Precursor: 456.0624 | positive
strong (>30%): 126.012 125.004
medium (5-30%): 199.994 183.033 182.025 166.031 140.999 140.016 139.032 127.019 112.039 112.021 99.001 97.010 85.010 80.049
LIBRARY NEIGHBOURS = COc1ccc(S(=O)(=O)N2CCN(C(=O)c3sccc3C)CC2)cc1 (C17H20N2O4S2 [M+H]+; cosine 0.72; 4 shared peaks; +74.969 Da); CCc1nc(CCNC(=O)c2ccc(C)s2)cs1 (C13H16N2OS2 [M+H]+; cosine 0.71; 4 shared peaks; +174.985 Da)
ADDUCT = [M+H]+
FORMULA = C16H17N5O7S2
PRECURSOR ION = C16H18N5O7S2+
FRAGMENTS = 140.999 C4H3N3OS+; 126.012 C4H4N3S+; 125.004 C4H3N3S+
CLASS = Lactams / Beta lactams
NP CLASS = Amino acids and Peptides > β-lactams > Cephalosporins
SMILES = CON=C(C(=O)NC1C(=O)N2C(C(=O)O)=C(COC(C)=O)CSC12)c1csc(N)n1
NAME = cefotaxime
INSTRUMENT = Orbitrap ID-X
COLLISION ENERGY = NCE 60
